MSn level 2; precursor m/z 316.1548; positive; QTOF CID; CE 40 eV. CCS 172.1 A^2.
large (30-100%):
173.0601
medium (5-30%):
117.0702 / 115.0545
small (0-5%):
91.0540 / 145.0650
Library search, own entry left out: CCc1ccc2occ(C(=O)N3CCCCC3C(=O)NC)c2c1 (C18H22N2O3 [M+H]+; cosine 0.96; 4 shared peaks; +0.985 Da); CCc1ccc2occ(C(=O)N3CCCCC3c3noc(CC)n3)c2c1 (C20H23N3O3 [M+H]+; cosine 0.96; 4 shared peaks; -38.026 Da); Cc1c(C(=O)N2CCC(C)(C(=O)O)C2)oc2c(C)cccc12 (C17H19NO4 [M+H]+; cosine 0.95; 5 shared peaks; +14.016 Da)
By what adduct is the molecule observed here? [M+H]+
Predicted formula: C18H21NO4
Can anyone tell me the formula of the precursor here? C18H22NO4+
Which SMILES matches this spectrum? Cc1c(C(=O)N2CCOC3COCCC32)oc2c(C)cccc12
